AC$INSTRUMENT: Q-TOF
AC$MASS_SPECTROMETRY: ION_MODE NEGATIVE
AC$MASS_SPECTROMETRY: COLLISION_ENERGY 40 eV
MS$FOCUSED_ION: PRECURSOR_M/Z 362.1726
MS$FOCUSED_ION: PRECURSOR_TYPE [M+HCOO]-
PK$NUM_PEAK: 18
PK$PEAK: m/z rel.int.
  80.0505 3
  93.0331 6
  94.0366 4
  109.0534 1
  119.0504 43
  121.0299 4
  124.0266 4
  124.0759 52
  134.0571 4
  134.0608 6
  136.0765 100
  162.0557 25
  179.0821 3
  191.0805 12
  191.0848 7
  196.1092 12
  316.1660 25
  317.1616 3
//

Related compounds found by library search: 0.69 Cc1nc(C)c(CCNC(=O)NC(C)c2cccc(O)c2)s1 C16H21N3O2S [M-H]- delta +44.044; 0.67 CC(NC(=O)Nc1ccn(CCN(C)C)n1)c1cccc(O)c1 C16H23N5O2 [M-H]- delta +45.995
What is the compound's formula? C17H23N3O3
Product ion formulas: 136.0765 C8H10NO-, 124.0759 C7H10NO-, 119.0504 C8H7O-
Best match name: 3-[(4-tert-butyl-1,3-oxazol-2-yl)methyl]-1-[(1S)-1-(3-hydroxyphenyl)ethyl]urea
Predicted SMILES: CC(NC(=O)NCc1nc(C(C)(C)C)co1)c1cccc(O)c1
